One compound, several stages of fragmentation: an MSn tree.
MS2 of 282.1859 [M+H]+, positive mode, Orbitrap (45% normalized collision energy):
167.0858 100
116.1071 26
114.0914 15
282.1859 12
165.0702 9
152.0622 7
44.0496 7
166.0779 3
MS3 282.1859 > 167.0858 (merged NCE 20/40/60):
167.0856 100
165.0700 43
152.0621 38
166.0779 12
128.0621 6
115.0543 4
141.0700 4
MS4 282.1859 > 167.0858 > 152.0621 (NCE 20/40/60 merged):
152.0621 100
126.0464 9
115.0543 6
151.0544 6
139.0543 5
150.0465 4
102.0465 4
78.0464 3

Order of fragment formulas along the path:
C19H24NO+ -(C6H13NO)-> C13H11+ -(CH3)-> C12H8+
1. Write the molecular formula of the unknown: C19H23NO
2. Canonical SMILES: CN1CCC(OC(c2ccccc2)c2ccccc2)CC1
3. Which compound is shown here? diphenylpyraline
